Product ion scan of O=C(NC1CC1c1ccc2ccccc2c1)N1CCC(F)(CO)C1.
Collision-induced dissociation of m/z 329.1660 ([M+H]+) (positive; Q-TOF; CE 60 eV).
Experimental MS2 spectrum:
73.046:389 80.051:110 85.046:156 115.054:147 116.054:91 141.071:322 146.062:122 151.054:109 152.063:999 165.070:761 166.077:406 167.086:445
